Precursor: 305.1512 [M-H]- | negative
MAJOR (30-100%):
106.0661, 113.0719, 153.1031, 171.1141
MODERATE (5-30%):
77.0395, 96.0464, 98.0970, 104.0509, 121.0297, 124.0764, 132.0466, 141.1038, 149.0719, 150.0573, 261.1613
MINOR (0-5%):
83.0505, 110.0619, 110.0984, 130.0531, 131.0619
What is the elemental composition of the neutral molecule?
C16H22N2O4
Any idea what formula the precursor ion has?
C16H21N2O4-
Which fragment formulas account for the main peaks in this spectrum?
171.1141 C8H15N2O2-, 153.1031 C8H13N2O-, 113.0719 C5H9N2O-
2D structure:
CCC1CC(NC(=O)NCc2ccc(C(=O)O)cc2)CCO1
Library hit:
4-({[(2-ethyloxan-4-yl)carbamoyl]amino}methyl)benzoic acid
Instrument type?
Bruker timsTOF Pro 2
Collision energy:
40 eV
CCS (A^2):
183.8
